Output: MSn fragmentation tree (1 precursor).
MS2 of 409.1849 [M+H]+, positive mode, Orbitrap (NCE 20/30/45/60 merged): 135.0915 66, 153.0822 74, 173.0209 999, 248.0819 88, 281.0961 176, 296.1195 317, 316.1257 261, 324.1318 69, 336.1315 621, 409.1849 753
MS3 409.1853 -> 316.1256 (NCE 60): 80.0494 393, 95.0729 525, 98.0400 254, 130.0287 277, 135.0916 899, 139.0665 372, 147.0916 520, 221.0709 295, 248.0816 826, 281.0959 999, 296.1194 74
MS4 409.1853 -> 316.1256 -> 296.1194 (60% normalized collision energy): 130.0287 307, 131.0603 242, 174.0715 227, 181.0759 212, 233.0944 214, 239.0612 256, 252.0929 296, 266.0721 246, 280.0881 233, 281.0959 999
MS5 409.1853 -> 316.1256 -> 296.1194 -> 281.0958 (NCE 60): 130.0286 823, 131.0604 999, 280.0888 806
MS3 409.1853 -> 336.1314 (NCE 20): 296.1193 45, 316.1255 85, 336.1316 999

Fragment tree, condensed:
C20H24F3N4O2+ -(C3H8FNO)-> C17H16F2N3O+ -(FH)-> C17H15FN3O+ -(CH3)-> C16H12FN3O+
C20H24F3N4O2+ -(C3H7NO)-> C17H17F3N3O+
{"formula": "C20H23F3N4O2", "smiles": "CCC(=O)NCc1nc2c(n1CC)CN(C(=O)c1ccccc1C(F)(F)F)CC2"}
